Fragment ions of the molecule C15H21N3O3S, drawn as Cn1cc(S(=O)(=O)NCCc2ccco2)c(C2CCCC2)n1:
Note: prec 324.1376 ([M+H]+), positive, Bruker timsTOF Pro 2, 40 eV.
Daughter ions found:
moz = [81.0341,83.0499,83.0610,95.0510,109.0766,136.0222,141.0485,145.0071,148.0221,151.0330,153.0487,167.0640,177.0483,195.0590,213.0699,242.0965]
RelativeIntensity = [136,157,125,444,999,120,467,772,157,353,376,143,385,120,222,215]
assignment = ["C5H5O+","C5H7O+","C4H7N2+","","C6H9N2+","","C6H9N2S+","C4H5N2O2S+","","C7H7N2S+","C7H9N2S+","C8H11N2S+","","C9H11N2OS+","C9H13N2O2S+","C10H16N3O2S+"]
Collision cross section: 174.6
